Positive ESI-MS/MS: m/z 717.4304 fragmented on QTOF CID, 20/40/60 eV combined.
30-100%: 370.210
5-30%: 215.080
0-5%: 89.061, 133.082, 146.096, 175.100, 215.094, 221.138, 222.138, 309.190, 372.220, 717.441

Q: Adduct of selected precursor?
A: [2M+Na]+
Q: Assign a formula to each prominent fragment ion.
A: 370.210 C19H29N3NaO3+; 215.080 C10H12N2NaO2+
Q: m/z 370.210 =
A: C19H29N3NaO3+
Q: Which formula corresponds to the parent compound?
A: C19H29N3O3
Q: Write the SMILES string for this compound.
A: Cc1nc(C(C)(C)C)[nH]c(=O)c1C(=O)N1CCC2(O)CCCCC2C1
